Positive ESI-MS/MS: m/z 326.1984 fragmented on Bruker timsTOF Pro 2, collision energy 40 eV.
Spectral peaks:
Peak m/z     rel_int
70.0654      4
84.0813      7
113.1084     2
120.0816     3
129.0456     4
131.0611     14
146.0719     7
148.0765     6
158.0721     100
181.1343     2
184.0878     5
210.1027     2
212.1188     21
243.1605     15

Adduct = [M+H]+
Formula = C18H23N5O
Precursor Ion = C18H24N5O+
Smiles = C=CCNC(=O)N(C)C1CCN(c2ncnc3ccccc23)CC1
